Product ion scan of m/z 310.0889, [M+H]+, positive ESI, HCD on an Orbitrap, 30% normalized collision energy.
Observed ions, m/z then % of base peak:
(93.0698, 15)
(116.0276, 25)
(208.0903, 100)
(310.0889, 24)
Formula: C13H16ClN5S
Fragments: 208.0903 C10H14N3S+; 116.0276 C3H6N3S+; 93.0698 C7H9+
Smiles: Cc1nsc(N2C3CCC2CC(n2cc(Cl)cn2)C3)n1
